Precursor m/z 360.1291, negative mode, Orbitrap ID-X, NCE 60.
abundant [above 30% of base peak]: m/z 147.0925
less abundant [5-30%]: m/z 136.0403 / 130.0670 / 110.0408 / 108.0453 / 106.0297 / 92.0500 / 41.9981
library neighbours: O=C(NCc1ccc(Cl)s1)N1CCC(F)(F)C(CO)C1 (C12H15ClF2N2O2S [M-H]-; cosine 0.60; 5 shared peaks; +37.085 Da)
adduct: [M+Cl]-
formula: C16H21F2N3O2
precursor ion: C16H21ClF2N3O2-
diagnostic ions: 41.9981 = cyanate
smiles: O=C(Nc1cnc2c(c1)CCCC2)N1CCC(F)(F)C(CO)C1
